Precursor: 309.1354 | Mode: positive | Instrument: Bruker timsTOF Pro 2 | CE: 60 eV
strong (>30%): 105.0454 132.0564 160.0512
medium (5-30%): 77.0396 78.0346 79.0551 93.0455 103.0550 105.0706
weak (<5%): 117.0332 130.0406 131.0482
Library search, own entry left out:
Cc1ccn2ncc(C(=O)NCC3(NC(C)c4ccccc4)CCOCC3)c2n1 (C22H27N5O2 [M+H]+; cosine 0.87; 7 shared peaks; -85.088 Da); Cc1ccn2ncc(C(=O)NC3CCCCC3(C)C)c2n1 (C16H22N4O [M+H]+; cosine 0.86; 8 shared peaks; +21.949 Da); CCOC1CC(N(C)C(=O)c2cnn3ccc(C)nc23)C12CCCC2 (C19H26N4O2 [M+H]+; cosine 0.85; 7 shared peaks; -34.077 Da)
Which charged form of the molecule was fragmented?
[M+H]+
Deduce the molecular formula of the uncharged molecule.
C17H16N4O2
Proposed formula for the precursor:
C17H17N4O2+
Assigned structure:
Cc1ccn2ncc(C(=O)NCc3ccc4c(c3)COC4)c2n1
